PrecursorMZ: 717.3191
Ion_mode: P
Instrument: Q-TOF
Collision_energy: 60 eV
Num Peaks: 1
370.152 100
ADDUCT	[2M+Na]+
FORMULA	C21H21N3O2
SMILES	COc1ccc2c(c1)C(C(=O)NCc1nccn1-c1ccccc1)CC2
